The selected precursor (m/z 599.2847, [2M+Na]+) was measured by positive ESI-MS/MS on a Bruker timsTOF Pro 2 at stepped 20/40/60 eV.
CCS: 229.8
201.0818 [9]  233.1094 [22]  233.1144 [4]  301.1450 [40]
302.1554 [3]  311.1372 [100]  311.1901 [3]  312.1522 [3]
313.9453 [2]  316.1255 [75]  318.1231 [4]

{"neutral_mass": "288.1474", "formula": "C16H20N2O3", "fragments": "311.1372 C16H20N2NaO3+", "smiles": "CC1Cc2ccccc2N1C(=O)CN1CCC(C(=O)O)C1"}
